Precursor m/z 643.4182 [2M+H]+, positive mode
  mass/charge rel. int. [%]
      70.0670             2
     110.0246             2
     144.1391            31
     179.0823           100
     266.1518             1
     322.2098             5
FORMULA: C17H27N3O3
FRAGMENTS: 179.0823 C9H11N2O2+, 144.1391 C8H18NO+
SMILES: Cc1nc(C(C)C)[nH]c(=O)c1C(=O)N1CCC(OCC(C)C)C1
INSTRUMENT: Bruker timsTOF Pro 2
COLLISION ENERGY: 60 eV
CCS: 261.8
